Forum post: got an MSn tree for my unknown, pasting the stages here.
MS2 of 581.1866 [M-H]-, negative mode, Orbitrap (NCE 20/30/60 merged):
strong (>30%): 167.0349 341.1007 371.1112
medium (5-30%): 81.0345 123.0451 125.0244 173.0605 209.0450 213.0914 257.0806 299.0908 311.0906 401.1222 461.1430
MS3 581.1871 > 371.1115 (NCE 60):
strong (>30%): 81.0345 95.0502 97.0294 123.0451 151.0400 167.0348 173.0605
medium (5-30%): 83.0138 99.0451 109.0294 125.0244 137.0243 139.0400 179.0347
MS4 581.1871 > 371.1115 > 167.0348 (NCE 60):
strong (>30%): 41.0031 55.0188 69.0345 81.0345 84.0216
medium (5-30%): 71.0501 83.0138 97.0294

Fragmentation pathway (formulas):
C27H33O14- -(C7H14O7)-> C20H19O7-
Composition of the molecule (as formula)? C27H34O14. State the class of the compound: Chalcones and dihydrochalcones. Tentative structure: O=C(CCc1ccccc1)c1c(O)c(C2OC(CO)C(O)C(O)C2O)c(O)c(C2OC(CO)C(O)C(O)C2O)c1O.
